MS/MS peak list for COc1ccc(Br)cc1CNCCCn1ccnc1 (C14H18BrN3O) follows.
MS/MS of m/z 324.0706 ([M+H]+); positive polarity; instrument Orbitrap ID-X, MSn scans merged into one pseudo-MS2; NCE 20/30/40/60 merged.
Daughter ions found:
(198.9752 100%) [C8H8BrO+]
(256.0333 90%) [C11H15BrNO+]
(168.9648 51%) [C7H6Br+]
(90.0463 51%) [C7H6+]
(89.0385 32%) [C7H5+]
(324.0708 27%) [C14H19BrN3O+]
(92.0620 16%) [C7H8+]
(196.9709 12%)
(170.9805 10%) [C7H8Br+]
(63.0228 8%)
(120.0570 6%) [C8H8O+]
(186.9754 6%) [C7H8BrO+]
(91.0542 5%) [C7H7+]
(267.0129 3%)
(119.0491 2%) [C8H7O+]
(64.0307 2%)
